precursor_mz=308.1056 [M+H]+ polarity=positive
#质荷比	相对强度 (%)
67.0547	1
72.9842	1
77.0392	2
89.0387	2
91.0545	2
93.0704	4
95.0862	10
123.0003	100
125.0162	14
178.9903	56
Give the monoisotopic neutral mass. 307.0975. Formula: C16H18ClNO3. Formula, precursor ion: C16H19ClNO3+. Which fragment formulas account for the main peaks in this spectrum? 178.9903 C9H4ClO2+, 125.0162 C7H6Cl+, 123.0003 C7H4Cl+, 95.0862 C7H11+, 93.0704 C7H9+. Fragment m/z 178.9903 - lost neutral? C7H15NO. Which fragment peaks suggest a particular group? 125.0162 = chlorobenzyl; 77.0392 = phenyl. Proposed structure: O=C(NCC1(CO)CCCC1)c1cc2cc(Cl)ccc2o1. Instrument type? Bruker timsTOF Pro 2. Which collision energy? 60 eV. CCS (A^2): 174.8.
